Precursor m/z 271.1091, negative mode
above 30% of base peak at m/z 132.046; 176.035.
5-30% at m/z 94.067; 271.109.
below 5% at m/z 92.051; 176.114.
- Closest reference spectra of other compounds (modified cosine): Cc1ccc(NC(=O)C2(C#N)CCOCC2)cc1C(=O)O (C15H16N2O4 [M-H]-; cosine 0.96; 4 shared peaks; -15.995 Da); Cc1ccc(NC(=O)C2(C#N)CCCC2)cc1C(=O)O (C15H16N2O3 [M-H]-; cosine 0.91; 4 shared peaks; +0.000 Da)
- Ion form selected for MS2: [M-H]-
- Possible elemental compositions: C15H16N2O3 (+1.0 ppm), C12H17FN2O4 (-3.2 ppm), C15H19ClF2 (+7.5 ppm); 28 CHNOPSFCl formulas within 10 ppm
- what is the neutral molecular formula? C15H16N2O3
- Assign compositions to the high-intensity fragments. 176.035 C9H6NO3-; 132.046 C8H6NO-; 94.067 C6H8N-; 92.051 C6H6N-
- Double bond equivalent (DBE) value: 9
- Elucidated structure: Cc1ccc(C(=O)O)cc1NC(=O)C1(C#N)CCCC1
- Name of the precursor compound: 3-(1-cyanocyclopentaneamido)-4-methylbenzoic acid
- Instrument: Bruker timsTOF Pro 2
- CE: 20/40/60 eV combined
- Collision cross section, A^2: 165.1
